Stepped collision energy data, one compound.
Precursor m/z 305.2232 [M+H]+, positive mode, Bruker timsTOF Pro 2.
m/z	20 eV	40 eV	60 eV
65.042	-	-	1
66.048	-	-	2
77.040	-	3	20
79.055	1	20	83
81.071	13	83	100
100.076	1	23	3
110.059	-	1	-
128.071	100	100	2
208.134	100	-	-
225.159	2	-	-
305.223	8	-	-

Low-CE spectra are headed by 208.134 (C12H18NO2+); high-CE spectra are headed by 81.071 (C6H9+).
Question: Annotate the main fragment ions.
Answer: 208.134 C12H18NO2+, 128.071 C6H10NO2+, 100.076 C5H10NO+, 81.071 C6H9+, 79.055 C6H7+, 77.040 C6H5+
Question: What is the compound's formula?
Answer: C18H28N2O2
Question: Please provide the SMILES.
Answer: CC(C(=O)NC1C=CCCC1)C(C)C(=O)NC1C=CCCC1
Question: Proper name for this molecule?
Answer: N,N'-bis(cyclohex-2-en-1-yl)-2,3-dimethylbutanediamide
